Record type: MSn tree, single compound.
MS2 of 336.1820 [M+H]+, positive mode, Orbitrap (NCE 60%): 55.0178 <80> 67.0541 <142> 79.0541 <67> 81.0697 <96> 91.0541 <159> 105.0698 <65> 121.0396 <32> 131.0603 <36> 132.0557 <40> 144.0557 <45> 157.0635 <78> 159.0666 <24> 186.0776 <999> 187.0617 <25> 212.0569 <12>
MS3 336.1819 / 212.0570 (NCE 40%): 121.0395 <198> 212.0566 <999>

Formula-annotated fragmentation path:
C19H22N5O+, minus C9H16 gives C10H6N5O+
{"formula": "C19H21N5O", "smiles": "c1cnc(-n2cccn2)c(-c2noc(C3CC3C3CCCCC3)n2)c1"}
